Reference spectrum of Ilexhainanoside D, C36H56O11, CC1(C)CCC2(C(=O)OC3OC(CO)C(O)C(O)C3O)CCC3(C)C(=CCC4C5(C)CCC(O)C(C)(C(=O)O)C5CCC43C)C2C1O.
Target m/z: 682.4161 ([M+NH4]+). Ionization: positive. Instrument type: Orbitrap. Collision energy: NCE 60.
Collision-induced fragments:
mass/charge,I,Ion
81.070,42,C6H9+
93.070,40,C7H9+
95.085,71,C7H11+
105.070,52,C8H9+
107.085,69,C8H11+
119.085,100,C9H11+
121.101,53,C9H13+
131.085,39,C10H11+
133.101,62,C10H13+
145.101,59,C11H13+
159.117,46,C12H15+
173.133,51,C13H17+
175.148,42,C13H19+
185.133,58,C14H17+
187.148,55,C14H19+
201.164,52,C15H21+
